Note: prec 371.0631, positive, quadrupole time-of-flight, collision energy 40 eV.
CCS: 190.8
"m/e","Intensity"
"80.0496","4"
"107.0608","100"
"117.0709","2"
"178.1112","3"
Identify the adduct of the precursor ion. [M+H]+
Mass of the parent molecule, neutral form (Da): 370.0554
Composition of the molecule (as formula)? C16H16ClFN2O3S
List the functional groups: amide; aniline nitrogen; sulfonamide; benzene ring; aryl fluoride; aryl chloride
Annotated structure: CC(C)C(=O)Nc1ccc(NS(=O)(=O)c2ccc(F)c(Cl)c2)cc1
Compound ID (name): N-[4-(3-chloro-4-fluorobenzenesulfonamido)phenyl]-2-methylpropanamide
